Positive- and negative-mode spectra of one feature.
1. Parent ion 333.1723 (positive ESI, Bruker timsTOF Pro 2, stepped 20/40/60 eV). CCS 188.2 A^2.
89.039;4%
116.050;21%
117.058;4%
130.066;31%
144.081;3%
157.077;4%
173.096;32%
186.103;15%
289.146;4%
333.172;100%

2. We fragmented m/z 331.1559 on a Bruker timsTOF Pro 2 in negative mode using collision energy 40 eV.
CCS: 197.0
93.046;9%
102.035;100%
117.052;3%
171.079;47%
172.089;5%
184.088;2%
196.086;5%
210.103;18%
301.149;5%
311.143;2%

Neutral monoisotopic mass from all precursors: 332.1650 from 333.1723 as [M+H]+; 332.1632 from 331.1559 as [M-H]-.
{"formula": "C20H20N4O", "fragments": "from the [M-H]- precursor, 210.103 C13H12N3-; 196.086 C12H10N3-; 172.089 C10H10N3-; 102.035 C7H4N-; 93.046 C5H5N2-", "smiles": "Cc1ccccc1-c1cc(NCc2cccc(C#N)c2)n(CCO)n1"}
